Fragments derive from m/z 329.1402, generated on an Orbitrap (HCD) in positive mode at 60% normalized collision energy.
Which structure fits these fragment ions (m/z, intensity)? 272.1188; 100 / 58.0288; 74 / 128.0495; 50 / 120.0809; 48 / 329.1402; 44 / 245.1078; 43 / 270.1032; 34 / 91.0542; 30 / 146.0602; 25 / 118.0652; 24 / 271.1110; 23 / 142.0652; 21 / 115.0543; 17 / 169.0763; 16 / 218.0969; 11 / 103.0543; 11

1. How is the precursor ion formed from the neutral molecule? [M+H]+
2. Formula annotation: C20H16N4O
3. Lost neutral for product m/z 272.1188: C2H3NO
4. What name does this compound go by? AZ32
5. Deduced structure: CNC(=O)c1ccc(-c2cnc3cnc(-c4ccccc4)cn23)cc1
